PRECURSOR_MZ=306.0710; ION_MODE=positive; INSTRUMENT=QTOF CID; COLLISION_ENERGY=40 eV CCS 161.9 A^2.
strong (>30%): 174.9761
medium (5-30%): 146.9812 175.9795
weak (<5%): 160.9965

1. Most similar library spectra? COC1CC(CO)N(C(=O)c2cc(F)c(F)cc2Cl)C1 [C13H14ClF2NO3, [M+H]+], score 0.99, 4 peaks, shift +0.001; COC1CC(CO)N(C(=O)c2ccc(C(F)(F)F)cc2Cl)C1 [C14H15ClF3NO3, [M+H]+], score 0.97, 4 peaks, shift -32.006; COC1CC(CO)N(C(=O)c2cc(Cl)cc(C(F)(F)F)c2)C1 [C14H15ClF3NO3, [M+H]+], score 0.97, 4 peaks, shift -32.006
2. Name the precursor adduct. [M+H]+
3. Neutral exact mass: 305.0630
4. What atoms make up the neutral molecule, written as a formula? C13H14ClF2NO3
5. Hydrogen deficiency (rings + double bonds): 6
6. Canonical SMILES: C1C(OC)CN(C(=O)c2cc(F)c(Cl)cc2F)C1CO
